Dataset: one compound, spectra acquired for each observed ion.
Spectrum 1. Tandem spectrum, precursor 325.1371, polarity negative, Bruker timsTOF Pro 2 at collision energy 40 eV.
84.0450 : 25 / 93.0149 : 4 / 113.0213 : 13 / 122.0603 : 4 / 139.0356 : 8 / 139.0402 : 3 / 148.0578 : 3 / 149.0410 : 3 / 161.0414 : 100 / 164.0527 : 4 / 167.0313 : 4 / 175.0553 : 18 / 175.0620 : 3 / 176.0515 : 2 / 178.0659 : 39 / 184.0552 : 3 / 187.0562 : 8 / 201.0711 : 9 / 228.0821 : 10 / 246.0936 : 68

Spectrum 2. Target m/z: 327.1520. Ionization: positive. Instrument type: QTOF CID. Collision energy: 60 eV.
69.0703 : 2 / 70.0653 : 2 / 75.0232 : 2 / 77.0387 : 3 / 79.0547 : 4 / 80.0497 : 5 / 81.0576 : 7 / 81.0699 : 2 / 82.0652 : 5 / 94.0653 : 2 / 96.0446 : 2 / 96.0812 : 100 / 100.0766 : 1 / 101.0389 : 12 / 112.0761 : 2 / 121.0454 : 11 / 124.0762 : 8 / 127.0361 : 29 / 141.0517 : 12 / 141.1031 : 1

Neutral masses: 326.1444 from 325.1371 as [M-H]-, 326.1447 from 327.1520 as [M+H]+.
Formula: C16H20F2N2O3
Fragments: from the [M+H]+ precursor, 141.0517 C8H7F2+; 127.0361 C7H5F2+; 124.0762 C7H10NO+; 101.0389 C8H5+; 96.0812 C6H10N+
Name: 2-{1-[3-(2,4-difluorophenyl)propanoyl]-3-hydroxypiperidin-3-yl}acetamide
Smiles: NC(=O)CC1(O)CCCN(C(=O)CCc2ccc(F)cc2F)C1
